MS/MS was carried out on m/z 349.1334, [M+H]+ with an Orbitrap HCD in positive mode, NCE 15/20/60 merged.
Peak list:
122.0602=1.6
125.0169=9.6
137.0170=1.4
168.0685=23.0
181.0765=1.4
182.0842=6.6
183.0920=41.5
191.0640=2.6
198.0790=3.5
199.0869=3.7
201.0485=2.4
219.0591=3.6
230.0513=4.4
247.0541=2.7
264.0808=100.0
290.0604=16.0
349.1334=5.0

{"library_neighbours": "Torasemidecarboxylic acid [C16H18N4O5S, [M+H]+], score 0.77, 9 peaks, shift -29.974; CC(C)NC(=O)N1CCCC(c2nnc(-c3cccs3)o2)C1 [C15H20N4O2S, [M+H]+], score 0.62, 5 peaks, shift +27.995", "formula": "C16H20N4O3S", "precursor_ion": "C16H21N4O3S+", "name": "Torasemide", "smiles": "Cc1cccc(Nc2ccncc2S(=O)(=O)NC(=O)NC(C)C)c1"}
